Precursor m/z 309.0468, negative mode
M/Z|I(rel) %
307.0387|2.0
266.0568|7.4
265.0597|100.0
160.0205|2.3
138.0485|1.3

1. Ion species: [M-H]-
2. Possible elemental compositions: C14H15ClN2O2S (-0.6 ppm), C9H12F2N4O4S (-2.1 ppm), C12H14N4O2S2 (-5.6 ppm); 80 CHNOPSFCl formulas within 10 ppm
3. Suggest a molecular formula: C14H15ClN2O2S
4. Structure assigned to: 2-({[(1R)-1-(4-chlorophenyl)ethyl](methyl)amino}methyl)-1,3-thiazole-4-carboxylic acid
5. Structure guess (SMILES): CC(c1ccc(Cl)cc1)N(C)Cc1nc(C(=O)O)cs1
6. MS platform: Bruker timsTOF Pro 2
7. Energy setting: 20 eV
8. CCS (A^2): 272.2
